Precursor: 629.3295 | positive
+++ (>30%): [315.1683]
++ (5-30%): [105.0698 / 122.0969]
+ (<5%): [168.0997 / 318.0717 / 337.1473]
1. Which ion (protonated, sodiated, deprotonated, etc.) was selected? [2M+H]+
2. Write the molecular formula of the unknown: C16H21F3N2O
3. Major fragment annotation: 315.1683 C16H22F3N2O+; 122.0969 C8H12N+; 105.0698 C8H9+
4. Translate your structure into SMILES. O=C(NCCc1ccccc1)NC1CCCC(C(F)(F)F)C1
5. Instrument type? Bruker timsTOF Pro 2
6. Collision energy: 40 eV
7. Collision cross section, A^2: 245.1
